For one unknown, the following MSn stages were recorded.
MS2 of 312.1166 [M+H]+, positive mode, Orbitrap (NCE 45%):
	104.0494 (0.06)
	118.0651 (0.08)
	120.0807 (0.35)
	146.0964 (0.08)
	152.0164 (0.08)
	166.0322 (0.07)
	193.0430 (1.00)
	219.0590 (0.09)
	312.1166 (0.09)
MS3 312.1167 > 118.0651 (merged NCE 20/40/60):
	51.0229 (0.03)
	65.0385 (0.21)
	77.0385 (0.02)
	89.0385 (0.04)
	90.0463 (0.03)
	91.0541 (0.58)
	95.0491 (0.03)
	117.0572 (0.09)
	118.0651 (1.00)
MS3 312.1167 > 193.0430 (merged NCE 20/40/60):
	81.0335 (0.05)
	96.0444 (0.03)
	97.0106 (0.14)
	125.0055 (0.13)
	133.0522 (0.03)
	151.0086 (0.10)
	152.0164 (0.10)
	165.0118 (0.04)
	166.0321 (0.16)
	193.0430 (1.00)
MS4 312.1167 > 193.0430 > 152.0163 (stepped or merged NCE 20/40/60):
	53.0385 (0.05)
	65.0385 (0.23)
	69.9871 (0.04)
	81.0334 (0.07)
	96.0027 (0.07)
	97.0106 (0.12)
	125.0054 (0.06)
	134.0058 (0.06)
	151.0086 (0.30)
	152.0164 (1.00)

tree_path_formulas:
C17H18N3OS+ -(C9H10N2OS)-> C8H8N+
C17H18N3OS+ -(C8H9N)-> C9H9N2OS+ -(C2H3N)-> C7H6NOS+
- Formula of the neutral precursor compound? C17H17N3OS
- Which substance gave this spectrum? 2-(4-phenylpiperazin-1-yl)benzo[d]thiazol-6-ol
- Report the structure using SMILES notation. Oc1ccc2nc(N3CCN(c4ccccc4)CC3)sc2c1
